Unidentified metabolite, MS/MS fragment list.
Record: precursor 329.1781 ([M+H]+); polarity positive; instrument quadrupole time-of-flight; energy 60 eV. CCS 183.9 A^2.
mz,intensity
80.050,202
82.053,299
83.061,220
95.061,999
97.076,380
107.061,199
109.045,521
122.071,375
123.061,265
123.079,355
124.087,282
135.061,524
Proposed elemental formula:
C18H21FN4O
Which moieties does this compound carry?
urea; benzene ring; pyrimidine; aryl fluoride
Identify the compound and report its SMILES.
Cc1nccc(CNC(=O)NC2c3cccc(F)c3CCC2C)n1
Proper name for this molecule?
3-(5-fluoro-2-methyl-1,2,3,4-tetrahydronaphthalen-1-yl)-1-[(2-methylpyrimidin-4-yl)methyl]urea
